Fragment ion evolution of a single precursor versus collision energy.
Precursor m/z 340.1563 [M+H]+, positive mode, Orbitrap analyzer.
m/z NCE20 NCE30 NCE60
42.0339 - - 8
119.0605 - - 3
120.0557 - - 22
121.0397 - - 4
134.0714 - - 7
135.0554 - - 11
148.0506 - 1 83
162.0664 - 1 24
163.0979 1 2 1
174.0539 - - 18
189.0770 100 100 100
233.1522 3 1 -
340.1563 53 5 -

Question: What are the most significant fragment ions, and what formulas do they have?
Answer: 189.0770 C9H9N4O+, 174.0539 C8H6N4O+
Question: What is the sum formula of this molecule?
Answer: C18H18FN5O
Question: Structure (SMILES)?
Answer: Cn1cc(-c2nn(C)cc2C(=O)Nc2ccc(F)c(C3CC3)c2)cn1
